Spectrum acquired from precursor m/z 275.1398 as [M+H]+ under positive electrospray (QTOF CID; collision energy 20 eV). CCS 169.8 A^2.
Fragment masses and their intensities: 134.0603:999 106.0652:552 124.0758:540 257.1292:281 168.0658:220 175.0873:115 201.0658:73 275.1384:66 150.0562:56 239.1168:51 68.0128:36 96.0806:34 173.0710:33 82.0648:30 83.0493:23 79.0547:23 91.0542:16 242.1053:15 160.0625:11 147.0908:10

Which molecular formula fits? C15H18N2O3
Compound: 5-(3-hydroxybutyl)-N-(4-methylphenyl)-1,2-oxazole-3-carboxamide
Molecular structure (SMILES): Cc1ccc(NC(=O)c2cc(CCC(C)O)on2)cc1
